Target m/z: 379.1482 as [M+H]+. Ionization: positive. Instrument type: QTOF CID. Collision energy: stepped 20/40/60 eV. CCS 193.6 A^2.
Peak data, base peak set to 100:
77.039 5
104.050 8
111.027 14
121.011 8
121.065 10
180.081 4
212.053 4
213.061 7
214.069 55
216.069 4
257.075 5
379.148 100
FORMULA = C22H22N2O2S
GROUPS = amide, methoxy, benzene ring, thiazole
SMILES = COc1cccc(CC(=O)NC2CCCc3nc(-c4ccccc4)sc32)c1
